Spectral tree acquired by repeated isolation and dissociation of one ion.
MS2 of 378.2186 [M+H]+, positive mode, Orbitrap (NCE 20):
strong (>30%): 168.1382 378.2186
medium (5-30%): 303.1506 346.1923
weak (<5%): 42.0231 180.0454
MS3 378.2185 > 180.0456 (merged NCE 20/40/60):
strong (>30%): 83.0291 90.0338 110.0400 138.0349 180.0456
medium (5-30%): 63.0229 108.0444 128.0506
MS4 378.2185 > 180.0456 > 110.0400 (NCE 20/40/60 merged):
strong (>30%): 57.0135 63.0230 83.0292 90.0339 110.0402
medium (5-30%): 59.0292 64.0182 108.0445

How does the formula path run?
C20H29FN3O3+ -(C11H22N2O)-> C9H7FNO2+ -(C3H2O2)-> C6H5FN+
{"formula": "C20H28FN3O3", "smiles": "COCCN1C2CCC1CC(N(C)C(=O)c1ccc(NC(C)=O)c(F)c1)C2"}
